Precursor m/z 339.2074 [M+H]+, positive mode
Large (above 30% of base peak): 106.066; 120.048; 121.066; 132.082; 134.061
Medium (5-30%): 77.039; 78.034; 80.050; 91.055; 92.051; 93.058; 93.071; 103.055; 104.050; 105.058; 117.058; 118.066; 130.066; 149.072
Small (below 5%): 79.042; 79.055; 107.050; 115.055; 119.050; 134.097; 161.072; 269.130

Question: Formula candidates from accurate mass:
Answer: C18H27FN2O3 (-1.3 ppm), C21H26N2O2 (+2.1 ppm), C19H25F3N2 (+9.3 ppm); 31 CHNOPSFCl formulas within 10 ppm
Question: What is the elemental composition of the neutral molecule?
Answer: C21H26N2O2
Question: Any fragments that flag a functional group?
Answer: 91.055 = benzyl/tropylium; 77.039 = phenyl
Question: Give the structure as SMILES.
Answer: CC(C)Oc1ccc(CCNC(=O)C2(c3ccncc3)CCC2)cc1
Question: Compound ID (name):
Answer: N-{2-[4-(propan-2-yloxy)phenyl]ethyl}-1-(pyridin-4-yl)cyclobutane-1-carboxamide
Question: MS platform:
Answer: Bruker timsTOF Pro 2
Question: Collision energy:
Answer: 60 eV
Question: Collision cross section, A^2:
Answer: 177.7
